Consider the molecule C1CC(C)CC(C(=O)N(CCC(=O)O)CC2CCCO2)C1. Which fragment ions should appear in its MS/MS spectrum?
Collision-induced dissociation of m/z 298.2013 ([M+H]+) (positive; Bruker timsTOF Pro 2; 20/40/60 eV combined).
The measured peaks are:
70.0651 = 7 C4H8N+
85.0648 = 8 C5H9O+
96.0807 = 3 C6H10N+
97.1011 = 46 C7H13+
114.0915 = 36 C6H12NO+
125.0967 = 2 C8H13O+
156.1021 = 5 C8H14NO2+
174.1128 = 100 C8H16NO3+
280.1911 = 3 C16H26NO3+
298.2012 = 78 C16H28NO4+
CCS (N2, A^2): 172.0
